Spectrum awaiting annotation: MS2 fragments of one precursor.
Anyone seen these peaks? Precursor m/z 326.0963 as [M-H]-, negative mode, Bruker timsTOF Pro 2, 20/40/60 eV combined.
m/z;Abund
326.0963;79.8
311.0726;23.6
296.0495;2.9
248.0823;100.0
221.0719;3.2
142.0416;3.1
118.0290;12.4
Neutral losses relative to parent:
CH3 (a methyl radical) to 311.0726
Molecular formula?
C17H17N3O2S
Give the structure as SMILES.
CC(Nc1ncnc2ccccc12)c1ccc(S(C)(=O)=O)cc1
